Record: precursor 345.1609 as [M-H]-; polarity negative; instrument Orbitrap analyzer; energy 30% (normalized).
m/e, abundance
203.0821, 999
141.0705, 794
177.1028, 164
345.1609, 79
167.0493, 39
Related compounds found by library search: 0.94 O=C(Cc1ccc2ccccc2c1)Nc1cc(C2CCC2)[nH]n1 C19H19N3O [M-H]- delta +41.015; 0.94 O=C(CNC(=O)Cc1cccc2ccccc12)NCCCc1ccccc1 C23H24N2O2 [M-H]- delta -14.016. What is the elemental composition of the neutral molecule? C22H22N2O2. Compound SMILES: CC(C)C(=O)Nc1cccc(NC(=O)Cc2cccc3ccccc23)c1.
